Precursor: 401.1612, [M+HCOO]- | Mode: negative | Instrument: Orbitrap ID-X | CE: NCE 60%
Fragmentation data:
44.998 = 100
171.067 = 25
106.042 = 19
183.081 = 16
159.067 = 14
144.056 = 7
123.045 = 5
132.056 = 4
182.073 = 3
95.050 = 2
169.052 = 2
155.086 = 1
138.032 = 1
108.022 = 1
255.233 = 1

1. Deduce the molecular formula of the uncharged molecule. C22H20N4O
2. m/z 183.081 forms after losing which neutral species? C10H10N4O2
3. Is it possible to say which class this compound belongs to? Diphenylethers
4. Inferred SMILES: Nc1ccc2ncnc(NCCc3ccc(Oc4ccccc4)cc3)c2c1
